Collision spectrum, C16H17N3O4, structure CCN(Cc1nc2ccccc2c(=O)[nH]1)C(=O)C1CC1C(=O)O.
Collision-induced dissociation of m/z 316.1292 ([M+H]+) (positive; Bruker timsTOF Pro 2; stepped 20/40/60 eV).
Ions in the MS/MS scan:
High:
204.114 / 147.056 / 316.130
Mid:
298.119 / 113.024 / 270.124
